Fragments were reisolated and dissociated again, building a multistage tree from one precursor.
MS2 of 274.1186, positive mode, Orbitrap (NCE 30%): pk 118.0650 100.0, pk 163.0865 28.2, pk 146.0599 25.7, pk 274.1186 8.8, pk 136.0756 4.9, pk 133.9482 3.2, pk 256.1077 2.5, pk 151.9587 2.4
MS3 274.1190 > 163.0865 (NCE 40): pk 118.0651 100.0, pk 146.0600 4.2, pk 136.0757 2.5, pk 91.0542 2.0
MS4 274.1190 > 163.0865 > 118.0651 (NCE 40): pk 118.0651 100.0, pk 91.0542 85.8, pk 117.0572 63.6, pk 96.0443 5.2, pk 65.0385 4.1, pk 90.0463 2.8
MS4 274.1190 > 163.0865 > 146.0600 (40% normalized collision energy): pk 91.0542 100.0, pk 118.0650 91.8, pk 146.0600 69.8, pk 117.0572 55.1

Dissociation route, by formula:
C14H16N3O3+ -(C5H5NO2)-> C9H11N2O+ -(CH3NO)-> C8H8N+
C14H16N3O3+ -(C5H5NO2)-> C9H11N2O+ -(H3N)-> C9H8NO+
Precursor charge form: [M+H]+
Write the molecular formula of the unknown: C14H15N3O3
2D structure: O=C1CCC(NC(=O)C2CCc3cccnc32)C(=O)N1
